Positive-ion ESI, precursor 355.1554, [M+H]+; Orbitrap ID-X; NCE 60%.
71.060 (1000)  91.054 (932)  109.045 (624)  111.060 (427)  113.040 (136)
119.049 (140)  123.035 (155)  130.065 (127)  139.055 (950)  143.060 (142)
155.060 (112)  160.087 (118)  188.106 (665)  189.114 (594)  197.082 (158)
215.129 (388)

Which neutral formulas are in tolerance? C15H24F2O7 (-2.5 ppm), C19H19FN4O2 (-3.1 ppm), C15H15FN10 (+4.5 ppm); 36 CHNOPSFCl formulas within 5 ppm. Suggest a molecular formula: C19H19FN4O2. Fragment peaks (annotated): 215.129 C12H15N4+, 197.082 C11H9N4+, 189.114 C10H13N4+, 188.106 C10H12N4+, 139.055 C8H8FO+, 111.060 C7H8F+, 109.045 C7H6F+, 91.054 C7H7+. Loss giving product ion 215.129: C7H5FO2. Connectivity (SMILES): CCc1nc(-c2ccccc2NC(=O)C(C)Oc2ccccc2F)n[nH]1. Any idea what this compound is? N-[2-(3-ethyl-1H-1,2,4-triazol-5-yl)phenyl]-2-(2-fluorophenoxy)propanamide.
